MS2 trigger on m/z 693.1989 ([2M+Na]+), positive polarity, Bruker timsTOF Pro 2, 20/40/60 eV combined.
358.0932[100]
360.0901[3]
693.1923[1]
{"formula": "C16H18ClN3O3"}
